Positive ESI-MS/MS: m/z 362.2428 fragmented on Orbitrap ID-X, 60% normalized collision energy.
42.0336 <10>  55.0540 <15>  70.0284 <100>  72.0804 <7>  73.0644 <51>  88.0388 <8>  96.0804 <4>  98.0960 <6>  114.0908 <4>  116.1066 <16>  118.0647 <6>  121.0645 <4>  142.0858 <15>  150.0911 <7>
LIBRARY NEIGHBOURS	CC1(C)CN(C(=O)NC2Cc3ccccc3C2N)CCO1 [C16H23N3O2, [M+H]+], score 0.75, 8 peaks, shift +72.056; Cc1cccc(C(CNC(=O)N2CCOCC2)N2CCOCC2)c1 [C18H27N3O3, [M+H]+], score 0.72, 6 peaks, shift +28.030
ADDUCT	[M+H]+
FORMULA	C20H31N3O3
FRAGMENTS	142.0858 C7H12NO2+; 116.1066 C6H14NO+; 88.0388 C3H6NO2+; 73.0644 C4H9O+; 72.0804 C4H10N+; 70.0284 C3H4NO+; 55.0540 C4H7+; 42.0336 C2H4N+
SMILES	COc1ccc(C(CNC(=O)N2CCOC(C)(C)C2)N2CCCC2)cc1
